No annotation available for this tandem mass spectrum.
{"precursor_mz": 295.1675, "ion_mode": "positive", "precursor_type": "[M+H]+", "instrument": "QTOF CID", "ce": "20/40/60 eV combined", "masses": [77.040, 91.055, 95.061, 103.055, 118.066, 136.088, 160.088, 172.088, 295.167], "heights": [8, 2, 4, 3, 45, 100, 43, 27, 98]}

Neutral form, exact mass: 294.1593
State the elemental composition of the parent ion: C16H19N6+
Precursor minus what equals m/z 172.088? C6H9N3
Composition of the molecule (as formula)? C16H18N6
Identify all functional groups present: aniline nitrogen, benzene ring, pyrimidine
Can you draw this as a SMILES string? c1(CNc2cc(C)nc(C)n2)nnc(-c2ccccc2)n1C
